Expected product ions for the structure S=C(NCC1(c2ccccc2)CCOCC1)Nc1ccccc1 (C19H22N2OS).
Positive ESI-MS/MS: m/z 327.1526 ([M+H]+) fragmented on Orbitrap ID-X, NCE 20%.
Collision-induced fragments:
**Major** 327.152 [C19H23N2OS+],129.070 [C10H9+],157.101 [C12H13+]
**Moderate** 94.065 [C6H8N+],192.138 [C12H18NO+],175.112 [C12H15O+],153.048 [C7H9N2S+],136.021 [C7H6NS+]
